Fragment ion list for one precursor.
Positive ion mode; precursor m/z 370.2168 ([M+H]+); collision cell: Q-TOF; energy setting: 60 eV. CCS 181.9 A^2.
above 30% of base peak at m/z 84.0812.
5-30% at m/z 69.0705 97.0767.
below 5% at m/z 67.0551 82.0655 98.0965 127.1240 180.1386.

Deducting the [M+H]+ adduct from the precursor gives 370.2168 - 1.0073 = 369.2095 Da.
Elemental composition C18H31N3O3S (+2.5 ppm, RDBE 5), picked from 42 formulas within 10 ppm.
Annotated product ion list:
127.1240 C7H15N2+, loss of C11H17NO3S
97.0767 C5H9N2+, loss of C13H23NO3S
84.0812 C5H10N+, loss of C13H22N2O3S; tetrahydropyridinium (piperidine type)
69.0705 C5H9+, loss of C13H23N3O3S
Product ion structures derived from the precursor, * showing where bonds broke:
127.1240 *N1CCN(C2CC2)CC1
69.0705 *C1CCCC1
The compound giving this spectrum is 1-[(1-cyclopentanecarbonylpiperidin-3-yl)sulfonyl]-4-cyclopropylpiperazine, C18H31N3O3S, SMILES O=C(C1CCCC1)N1CCCC(S(=O)(=O)N2CCN(C3CC3)CC2)C1.
